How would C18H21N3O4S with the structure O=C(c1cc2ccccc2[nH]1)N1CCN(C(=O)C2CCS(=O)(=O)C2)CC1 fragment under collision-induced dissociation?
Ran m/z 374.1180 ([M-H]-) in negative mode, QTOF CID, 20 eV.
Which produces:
• 185.072=6
• 228.114=9
• 308.141=63
• 310.156=41
• 374.118=100
CCS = 191.0
